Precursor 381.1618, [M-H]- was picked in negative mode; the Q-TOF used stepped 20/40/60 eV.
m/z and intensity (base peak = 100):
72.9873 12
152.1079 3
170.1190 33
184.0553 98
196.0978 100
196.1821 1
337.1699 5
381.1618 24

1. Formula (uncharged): C17H26N4O4S
2. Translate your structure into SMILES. CC(NC(=O)Nc1nnc(C2CCOCC2)s1)C1CC(C(=O)O)C1(C)C
